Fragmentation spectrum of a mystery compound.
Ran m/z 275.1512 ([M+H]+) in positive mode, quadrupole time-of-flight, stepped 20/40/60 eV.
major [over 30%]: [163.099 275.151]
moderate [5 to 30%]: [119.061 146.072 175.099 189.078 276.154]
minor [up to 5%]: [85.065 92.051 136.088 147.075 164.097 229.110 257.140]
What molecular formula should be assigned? C14H18N4O2
Give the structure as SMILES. Cc1[nH]c2ncnc(NC(=O)C3CCCOC3)c2c1C
